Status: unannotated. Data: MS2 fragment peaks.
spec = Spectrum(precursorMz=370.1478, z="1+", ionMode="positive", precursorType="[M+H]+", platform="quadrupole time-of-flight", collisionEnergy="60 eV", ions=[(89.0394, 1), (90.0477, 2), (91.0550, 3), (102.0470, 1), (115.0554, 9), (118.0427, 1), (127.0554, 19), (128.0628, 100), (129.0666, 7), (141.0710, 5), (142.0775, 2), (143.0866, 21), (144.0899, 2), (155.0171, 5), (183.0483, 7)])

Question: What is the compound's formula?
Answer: C21H23NO3S
Question: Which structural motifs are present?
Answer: amide, benzene ring, piperidine
Question: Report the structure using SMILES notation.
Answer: CCS(=O)(=O)c1cccc(CC(=O)N2CC3CCC2c2ccccc23)c1
